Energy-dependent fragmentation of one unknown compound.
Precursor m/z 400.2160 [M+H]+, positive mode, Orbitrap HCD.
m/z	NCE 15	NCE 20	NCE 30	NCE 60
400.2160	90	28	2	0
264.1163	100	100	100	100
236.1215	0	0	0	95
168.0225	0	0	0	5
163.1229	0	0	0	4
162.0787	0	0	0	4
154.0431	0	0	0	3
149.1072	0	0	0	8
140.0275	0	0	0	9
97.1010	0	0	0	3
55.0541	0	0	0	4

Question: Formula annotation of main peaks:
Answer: 264.1163 C13H18N3OS+; 236.1215 C12H18N3S+
Question: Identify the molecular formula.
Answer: C21H29N5OS
Question: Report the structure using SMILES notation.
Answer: CCC1CCCCN1c1cc(SCC(=O)Nc2ccc(N(C)C)cc2)ncn1
Question: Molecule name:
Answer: N-[4-(DIMETHYLAMINO)PHENYL]-2-{[6-(2-ETHYLPIPERIDIN-1-YL)PYRIMIDIN-4-YL]SULFANYL}ACETAMIDE
